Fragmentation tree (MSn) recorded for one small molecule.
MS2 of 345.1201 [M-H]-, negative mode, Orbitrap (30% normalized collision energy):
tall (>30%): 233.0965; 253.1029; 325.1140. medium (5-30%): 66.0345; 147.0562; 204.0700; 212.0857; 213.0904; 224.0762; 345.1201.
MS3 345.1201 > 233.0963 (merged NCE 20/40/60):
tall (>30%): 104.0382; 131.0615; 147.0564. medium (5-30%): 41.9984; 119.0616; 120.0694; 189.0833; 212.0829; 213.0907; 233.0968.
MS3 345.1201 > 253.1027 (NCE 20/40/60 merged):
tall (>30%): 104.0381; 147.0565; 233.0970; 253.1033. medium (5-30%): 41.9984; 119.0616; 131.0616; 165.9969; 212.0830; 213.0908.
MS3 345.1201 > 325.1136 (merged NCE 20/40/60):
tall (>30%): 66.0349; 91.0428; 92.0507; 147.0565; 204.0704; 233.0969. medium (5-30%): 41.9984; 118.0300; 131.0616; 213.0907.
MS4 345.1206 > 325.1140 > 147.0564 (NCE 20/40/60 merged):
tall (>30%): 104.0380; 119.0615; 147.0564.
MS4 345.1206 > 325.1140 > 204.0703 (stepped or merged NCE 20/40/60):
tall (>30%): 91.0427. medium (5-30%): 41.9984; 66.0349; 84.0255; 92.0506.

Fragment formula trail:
C14H19F2N4O2S- -(FH)-> C14H18FN4O2S- -(C6H11FN2OS)-> C8H7N2O-
C14H19F2N4O2S- -(FH)-> C14H18FN4O2S- -(C3H9N2OS)-> C11H9FN2O-
1. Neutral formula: C14H20F2N4O2S
2. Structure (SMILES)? CN=S(=O)(c1ccc(NC(=O)N2CCC(F)(F)C2)cc1)N(C)C
